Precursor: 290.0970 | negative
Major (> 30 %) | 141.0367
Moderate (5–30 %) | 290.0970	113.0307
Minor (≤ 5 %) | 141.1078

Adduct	[M-H]-
Neutral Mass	291.1041
Candidate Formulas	C14H17N3O2S (+0.4 ppm), C13H19ClFNO3 (+1.8 ppm), C12H19FNO4P (+2.4 ppm), C16H15F2NO2 (-9.6 ppm); 35 CHNOPSFCl formulas within 10 ppm
Formula	C14H17N3O2S
Precursor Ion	C14H16N3O2S-
Fragments	141.0367 C7H9OS-
Smiles	COC(=O)c1ccc(CSc2nc(C(C)C)n[nH]2)cc1
Instrument	Bruker timsTOF Pro 2
Collision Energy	stepped 20/40/60 eV
Ccs	175.1
